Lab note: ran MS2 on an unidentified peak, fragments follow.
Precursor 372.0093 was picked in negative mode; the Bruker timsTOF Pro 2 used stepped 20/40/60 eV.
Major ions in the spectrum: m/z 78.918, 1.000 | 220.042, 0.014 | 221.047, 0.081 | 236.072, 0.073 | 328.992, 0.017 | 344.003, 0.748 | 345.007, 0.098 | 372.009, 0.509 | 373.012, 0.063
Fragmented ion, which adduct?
[M-H]-
What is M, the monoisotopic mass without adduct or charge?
373.0174
Give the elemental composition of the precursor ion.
C15H11BrN5O2-
Annotated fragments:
78.918 Br-
Assignment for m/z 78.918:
Br-
The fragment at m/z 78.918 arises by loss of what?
C15H11N5O2
Any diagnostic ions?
78.918 = bromide
Which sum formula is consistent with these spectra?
C15H12BrN5O2
Note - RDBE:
12
Anyone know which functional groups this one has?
amide; methoxy; benzene ring; aryl bromide
Canonical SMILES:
COc1ccc(C(=O)Nc2cccc(-c3nnn[nH]3)c2)c(Br)c1
Structure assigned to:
2-bromo-4-methoxy-N-[3-(1H-1,2,3,4-tetrazol-5-yl)phenyl]benzamide
